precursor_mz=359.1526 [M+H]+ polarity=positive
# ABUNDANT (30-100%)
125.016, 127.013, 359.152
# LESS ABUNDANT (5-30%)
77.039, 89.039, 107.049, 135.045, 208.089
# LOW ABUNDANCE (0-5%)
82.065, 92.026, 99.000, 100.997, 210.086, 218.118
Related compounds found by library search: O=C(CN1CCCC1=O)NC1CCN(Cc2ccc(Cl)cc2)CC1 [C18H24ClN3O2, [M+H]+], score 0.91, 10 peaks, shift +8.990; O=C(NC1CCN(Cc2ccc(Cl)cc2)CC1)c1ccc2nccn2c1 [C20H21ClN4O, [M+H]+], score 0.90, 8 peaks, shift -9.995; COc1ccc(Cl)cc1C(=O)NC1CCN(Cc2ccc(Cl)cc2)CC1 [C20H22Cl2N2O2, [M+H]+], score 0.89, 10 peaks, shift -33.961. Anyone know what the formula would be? C20H23ClN2O2. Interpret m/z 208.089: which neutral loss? C8H9NO2. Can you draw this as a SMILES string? C1CN(Cc2ccc(Cl)cc2)CCC1NC(=O)c1cccc(OC)c1. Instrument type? Bruker timsTOF Pro 2. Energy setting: 20/40/60 eV combined. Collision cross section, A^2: 189.8.
